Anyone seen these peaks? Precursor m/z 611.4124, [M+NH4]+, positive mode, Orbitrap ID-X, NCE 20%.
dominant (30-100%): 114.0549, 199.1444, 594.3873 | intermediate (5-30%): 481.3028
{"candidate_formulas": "C30H51N5O7 (-0.5 ppm), C29H57FN3O4PS (-1.0 ppm), C25H54F3N5O5S (-2.0 ppm), C34H48F5N3 (+2.9 ppm), C28H48FN9O4 (-4.6 ppm); 87 CHNOPSFCl formulas within 5 ppm", "formula": "C30H51N5O7", "fragments": "594.3873 C30H52N5O7+", "neutral_losses": "H3N (ammonia from the adduct) to 594.3873", "class": "Organic acids and derivatives > Peptidomimetics > Depsipeptides", "groups": "lactone, lactam, pyrrolidine", "smiles": "CCC(C)C1NC(=O)C2CCCN2C(=O)C(CC(C)C)OC(=O)CCNC(=O)C(C)N(C)C(=O)C(C(C)C)N(C)C1=O", "name": "Destruxin B"}
